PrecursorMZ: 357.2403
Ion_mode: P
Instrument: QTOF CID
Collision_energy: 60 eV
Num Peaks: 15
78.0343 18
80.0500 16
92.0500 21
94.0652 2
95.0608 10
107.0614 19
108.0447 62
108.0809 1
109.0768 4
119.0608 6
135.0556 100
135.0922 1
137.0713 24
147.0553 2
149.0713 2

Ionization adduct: [M+H]+
What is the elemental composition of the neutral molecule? C19H28N6O
Please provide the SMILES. CNC(=O)c1cccnc1N(C)CC1CCCN(C)C1c1cnn(C)c1
